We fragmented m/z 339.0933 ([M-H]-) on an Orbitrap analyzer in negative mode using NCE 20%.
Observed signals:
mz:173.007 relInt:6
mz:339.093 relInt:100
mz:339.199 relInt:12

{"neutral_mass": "340.1005", "precursor_ion": "C14H16FN4O3S-", "formula": "C14H17FN4O3S", "rdbe": "8", "groups": "sulfonamide; benzene ring; piperidine; aryl fluoride", "smiles": "Cc1cc(F)cc(S(=O)(=O)N2CCCC(c3n[nH]c(=O)[nH]3)C2)c1"}
